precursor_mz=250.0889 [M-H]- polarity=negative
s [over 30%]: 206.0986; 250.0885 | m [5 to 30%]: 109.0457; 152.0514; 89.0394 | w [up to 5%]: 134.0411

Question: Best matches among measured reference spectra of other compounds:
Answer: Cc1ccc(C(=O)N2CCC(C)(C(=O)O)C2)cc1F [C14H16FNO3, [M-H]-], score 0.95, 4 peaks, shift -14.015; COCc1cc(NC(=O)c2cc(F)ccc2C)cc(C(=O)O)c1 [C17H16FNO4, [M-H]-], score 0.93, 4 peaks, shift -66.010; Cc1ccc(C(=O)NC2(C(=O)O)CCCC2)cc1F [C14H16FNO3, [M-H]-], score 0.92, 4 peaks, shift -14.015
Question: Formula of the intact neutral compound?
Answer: C13H14FNO3
Question: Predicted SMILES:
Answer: Cc1ccc(C(=O)N2CCC(C(=O)O)C2)cc1F
Question: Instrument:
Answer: Bruker timsTOF Pro 2
Question: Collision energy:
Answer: 20/40/60 eV combined
Question: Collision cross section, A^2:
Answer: 225.2
